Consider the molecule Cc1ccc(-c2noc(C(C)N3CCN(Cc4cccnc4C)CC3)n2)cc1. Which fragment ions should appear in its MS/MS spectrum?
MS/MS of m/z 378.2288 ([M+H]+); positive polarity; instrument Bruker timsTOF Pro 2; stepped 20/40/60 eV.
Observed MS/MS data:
               m/z Relative intensity
-------------------------------------
            84.081               0.07
            93.058               0.04
           106.066               0.52
           108.081               0.23
           112.099               0.05
           113.107               0.05
           218.166               1.00
           378.230               0.07
Collision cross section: 197.0
